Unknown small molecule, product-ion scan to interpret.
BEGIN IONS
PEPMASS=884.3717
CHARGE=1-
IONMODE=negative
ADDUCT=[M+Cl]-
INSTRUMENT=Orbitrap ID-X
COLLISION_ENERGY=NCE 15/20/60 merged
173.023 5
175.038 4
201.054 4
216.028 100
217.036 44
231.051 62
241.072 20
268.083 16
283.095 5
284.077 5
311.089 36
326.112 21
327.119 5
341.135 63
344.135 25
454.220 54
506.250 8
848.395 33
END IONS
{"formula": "C42H51N13O7", "smiles": "N(C(=O)c1cc(C)nn1CC)c1nc2cc(C(N)=O)cc(OCCCN3CCOCC3)c2n1CC=CCn1c(NC(=O)c2cc(C)nn2CC)nc2cc(C(N)=O)cc(OC)c21", "name": "diABZI STING agonist-1"}
